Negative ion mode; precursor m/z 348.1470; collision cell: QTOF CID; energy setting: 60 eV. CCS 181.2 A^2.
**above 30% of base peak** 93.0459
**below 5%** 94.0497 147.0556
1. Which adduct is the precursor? [M-H]-
2. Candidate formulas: C19H19N5O2 (+1.2 ppm), C10H26Cl2FN7O (-4.9 ppm), C8H25Cl2N9O2 (+9.9 ppm); 54 CHNOPSFCl formulas within 10 ppm
3. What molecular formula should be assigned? C19H19N5O2
4. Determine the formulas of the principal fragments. 93.0459 C5H5N2-
5. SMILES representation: O=C(CCNC(=O)c1cnn(C)c1-c1ccccc1)Nc1ccncc1
